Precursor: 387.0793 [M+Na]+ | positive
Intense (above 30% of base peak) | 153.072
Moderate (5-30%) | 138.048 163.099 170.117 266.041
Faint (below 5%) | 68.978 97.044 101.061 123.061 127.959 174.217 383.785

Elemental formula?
C17H17FN2O4S
Present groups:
methoxy; sulfonamide; benzene ring; aryl fluoride
Any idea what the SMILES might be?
COc1ccc(C(C)NS(=O)(=O)Cc2noc3ccccc23)cc1F
Compound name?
1-(1,2-benzoxazol-3-yl)-N-[1-(3-fluoro-4-methoxyphenyl)ethyl]methanesulfonamide
MS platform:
Bruker timsTOF Pro 2
Which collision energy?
40 eV
CCS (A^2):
185.7
